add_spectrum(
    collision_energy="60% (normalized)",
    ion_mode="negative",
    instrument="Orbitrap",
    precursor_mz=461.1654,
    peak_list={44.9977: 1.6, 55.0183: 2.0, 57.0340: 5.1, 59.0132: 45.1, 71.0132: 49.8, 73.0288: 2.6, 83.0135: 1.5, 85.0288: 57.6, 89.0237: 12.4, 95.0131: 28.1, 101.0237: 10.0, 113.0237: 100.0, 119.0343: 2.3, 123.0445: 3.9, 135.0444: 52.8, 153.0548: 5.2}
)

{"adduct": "[M-H]-", "formula": "C20H30O12", "name": "Verbasoside", "smiles": "CC1OC(OC2C(O)C(CO)OC(OCCc3ccc(O)c(O)c3)C2O)C(O)C(O)C1O", "reported_from": "Rehmannia glutinosa, Barleria strigosa, Phyla dulcis and 3 more"}
